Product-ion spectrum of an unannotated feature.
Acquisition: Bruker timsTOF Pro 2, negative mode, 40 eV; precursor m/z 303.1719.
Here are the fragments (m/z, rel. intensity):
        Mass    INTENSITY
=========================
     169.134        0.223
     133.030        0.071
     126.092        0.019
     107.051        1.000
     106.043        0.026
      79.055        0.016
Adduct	[M-H]-
Formula	C17H24N2O3
Smiles	O=C(Cc1cccc(O)c1)NCCNC(=O)CC1CCCC1
